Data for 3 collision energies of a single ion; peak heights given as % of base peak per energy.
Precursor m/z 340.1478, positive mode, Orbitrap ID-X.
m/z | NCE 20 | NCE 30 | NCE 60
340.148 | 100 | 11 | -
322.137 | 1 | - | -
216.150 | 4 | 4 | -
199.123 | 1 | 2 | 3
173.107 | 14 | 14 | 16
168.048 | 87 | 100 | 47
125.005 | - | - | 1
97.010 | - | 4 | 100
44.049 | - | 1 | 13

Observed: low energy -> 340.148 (C19H22N3OS+) base peak; high energy -> 97.010 (C5H5S+) base peak.
ADDUCT	[M+H]+
FORMULA	C19H21N3OS
SMILES	Cc1nn(CCNC(=O)Cc2cccs2)c(C)c1-c1ccccc1
